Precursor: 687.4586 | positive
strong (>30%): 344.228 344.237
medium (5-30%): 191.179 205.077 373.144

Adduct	[2M+H]+
Neutral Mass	343.2260
Formula	C20H29N3O2
Rdbe	8
Smiles	O=C(CC1CCCCC1)NC1CCC(C(=O)Nc2cccnc2)CC1
Instrument	Bruker timsTOF Pro 2
Collision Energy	20 eV
Ccs	280.9
